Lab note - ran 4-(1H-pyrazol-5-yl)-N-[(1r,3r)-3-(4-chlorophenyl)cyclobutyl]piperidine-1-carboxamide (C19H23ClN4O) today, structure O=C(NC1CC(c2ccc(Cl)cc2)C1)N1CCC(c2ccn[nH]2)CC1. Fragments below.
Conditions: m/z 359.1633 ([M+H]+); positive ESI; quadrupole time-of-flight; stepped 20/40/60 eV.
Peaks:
80.050 25 C5H6N+
81.045 129 C4H5N2+
95.062 62
107.061 56 C6H7N2+
108.081 30 C7H10N+
121.076 31 C7H9N2+
133.077 29 C8H9N2+
135.092 435 C8H11N2+
149.071 22 C8H9N2O+
150.103 74 C8H12N3+
152.119 163 C8H14N3+
178.098 999 C9H12N3O+
359.164 74 C19H24ClN4O+
Collision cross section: 194.7
